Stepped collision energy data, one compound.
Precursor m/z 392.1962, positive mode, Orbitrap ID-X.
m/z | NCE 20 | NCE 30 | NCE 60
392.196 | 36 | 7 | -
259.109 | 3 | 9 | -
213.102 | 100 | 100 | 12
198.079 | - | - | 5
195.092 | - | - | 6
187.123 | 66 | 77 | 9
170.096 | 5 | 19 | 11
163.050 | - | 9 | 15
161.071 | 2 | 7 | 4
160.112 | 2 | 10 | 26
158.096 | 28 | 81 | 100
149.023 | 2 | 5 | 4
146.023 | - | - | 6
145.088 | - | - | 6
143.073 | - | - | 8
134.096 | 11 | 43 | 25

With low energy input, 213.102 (C13H13N2O+) is the prominent product ion; with high energy input, 158.096 (C11H12N+) is.
adduct	[M+H]+
fragments	213.102 C13H13N2O+, 187.123 C12H15N2+, 170.096 C12H12N+, 163.050 C8H7N2O2+, 160.112 C11H14N+, 158.096 C11H12N+, 134.096 C9H12N+
formula	C23H25N3O3
smiles	CCOC(=O)Cc1ccc(NC(=O)N2CCc3cn(C)c4cccc(c34)C2)cc1
name	ETHYL 2-(4-{[(1-METHYL-1,3,4,6-TETRAHYDRO-5H-AZEPINO[5,4,3-CD]INDOL-5-YL)CARBONYL]AMINO}PHENYL)ACETATE
